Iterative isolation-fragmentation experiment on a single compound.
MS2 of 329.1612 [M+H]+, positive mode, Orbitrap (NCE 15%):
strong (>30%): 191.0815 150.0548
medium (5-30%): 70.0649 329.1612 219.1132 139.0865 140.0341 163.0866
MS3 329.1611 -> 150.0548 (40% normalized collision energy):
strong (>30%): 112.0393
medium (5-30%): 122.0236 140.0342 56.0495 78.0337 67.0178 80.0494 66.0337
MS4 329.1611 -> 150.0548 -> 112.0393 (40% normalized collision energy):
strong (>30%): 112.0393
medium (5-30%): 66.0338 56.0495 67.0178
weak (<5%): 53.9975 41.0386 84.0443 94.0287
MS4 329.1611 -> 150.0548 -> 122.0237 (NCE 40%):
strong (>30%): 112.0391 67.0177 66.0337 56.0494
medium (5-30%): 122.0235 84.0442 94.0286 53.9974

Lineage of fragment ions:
C17H21N4O3+ -(C9H13N3O)-> C8H8NO2+ -(C3H2)-> C5H6NO2+
C17H21N4O3+ -(C9H13N3O)-> C8H8NO2+ -(C2H4)-> C6H4NO2+
Formula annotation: C17H20N4O3. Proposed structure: CCOc1ncccc1C(=O)N1CCC(Oc2ccc(C)nn2)C1.
